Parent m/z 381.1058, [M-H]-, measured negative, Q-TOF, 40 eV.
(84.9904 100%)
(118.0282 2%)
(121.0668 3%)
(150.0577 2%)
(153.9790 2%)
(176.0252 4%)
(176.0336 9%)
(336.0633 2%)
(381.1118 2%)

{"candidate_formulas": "C10H23N8O2PS2 (+2.0 ppm), C18H17F3N2O4 (-2.5 ppm), C12H22ClF3N2O6 (+3.2 ppm), C18H23ClN2O3S (+3.4 ppm); 150 CHNOPSFCl formulas within 10 ppm", "formula": "C18H17F3N2O4", "rdbe": "10", "name": "1-(furan-2-carbonyl)-N-[2-(trifluoromethoxy)phenyl]piperidine-4-carboxamide", "smiles": "c1ccc(C(=O)N2CCC(C(=O)Nc3ccccc3OC(F)(F)F)CC2)o1"}
